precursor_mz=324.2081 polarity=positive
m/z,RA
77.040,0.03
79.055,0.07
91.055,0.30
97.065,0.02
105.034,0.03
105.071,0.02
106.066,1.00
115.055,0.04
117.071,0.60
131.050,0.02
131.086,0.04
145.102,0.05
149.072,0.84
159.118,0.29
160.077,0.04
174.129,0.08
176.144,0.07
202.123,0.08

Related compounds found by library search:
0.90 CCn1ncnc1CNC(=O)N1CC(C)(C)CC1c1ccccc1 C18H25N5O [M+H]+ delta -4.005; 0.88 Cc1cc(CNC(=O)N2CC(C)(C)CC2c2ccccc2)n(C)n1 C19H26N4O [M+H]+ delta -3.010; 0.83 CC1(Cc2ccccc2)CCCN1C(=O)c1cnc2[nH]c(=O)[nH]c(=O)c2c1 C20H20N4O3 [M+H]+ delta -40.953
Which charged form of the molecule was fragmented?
[M+H]+
Monoisotopic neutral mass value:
323.1998
Identify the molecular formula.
C20H25N3O
Which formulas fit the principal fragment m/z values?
202.123 C13H16NO+; 176.144 C12H18N+; 174.129 C12H16N+; 159.118 C12H15+; 149.072 C8H9N2O+; 117.071 C9H9+; 106.066 C7H8N+; 91.055 C7H7+
Q: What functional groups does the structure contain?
urea; benzene ring; pyridine; pyrrolidine
Identify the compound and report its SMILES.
O=C(NCc1cccc(C)n1)N1CC(C)(C)CC1c1ccccc1
Which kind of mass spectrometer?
Bruker timsTOF Pro 2
Collision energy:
40 eV
Collision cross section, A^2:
180.4
